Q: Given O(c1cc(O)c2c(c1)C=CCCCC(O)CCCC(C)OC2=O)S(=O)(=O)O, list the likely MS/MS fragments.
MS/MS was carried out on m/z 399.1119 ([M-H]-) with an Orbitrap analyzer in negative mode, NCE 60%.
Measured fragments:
```
96.960 ... 100 <HO4S->
110.975 ... 5
148.053 ... 11
149.060 ... 8
174.032 ... 13
275.164 ... 22 <C17H23O3->
301.143 ... 11 <C18H21O4->
319.153 ... 9 <C18H23O5->
```
